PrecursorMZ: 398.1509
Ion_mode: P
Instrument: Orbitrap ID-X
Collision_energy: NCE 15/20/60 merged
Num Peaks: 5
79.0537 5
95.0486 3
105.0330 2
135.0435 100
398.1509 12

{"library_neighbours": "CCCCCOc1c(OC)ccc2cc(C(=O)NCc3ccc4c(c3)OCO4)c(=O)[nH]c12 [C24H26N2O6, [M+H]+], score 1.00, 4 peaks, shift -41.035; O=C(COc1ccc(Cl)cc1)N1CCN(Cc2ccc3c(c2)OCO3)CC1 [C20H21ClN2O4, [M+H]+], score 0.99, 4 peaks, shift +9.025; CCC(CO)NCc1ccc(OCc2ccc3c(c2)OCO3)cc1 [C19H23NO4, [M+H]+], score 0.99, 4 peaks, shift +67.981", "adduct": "[M+H]+", "neutral_mass": "397.1438", "formula": "C21H20FN3O4", "fragments": "135.0435 C8H7O2+, 79.0537 C6H7+", "diagnostic_ions": "135.0435 = methylenedioxybenzyl or methoxybenzoyl", "smiles": "CCCOc1cn(-c2ccc(F)cc2)nc1C(=O)NCc1ccc2c(c1)OCO2"}
